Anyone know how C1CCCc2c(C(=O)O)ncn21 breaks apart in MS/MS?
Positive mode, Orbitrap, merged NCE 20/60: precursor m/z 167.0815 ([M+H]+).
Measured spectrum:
strong (>30%): 167.0816 [C8H11N2O2+]
medium (5-30%): 67.0540 94.0649 149.0709 [C8H9N2O+]
weak (<5%): 80.0367 [C4H4N2+] 80.0492 81.0445 [C4H5N2+] 95.0490 104.0493 [C7H6N+] 121.0759 [C7H9N2+]
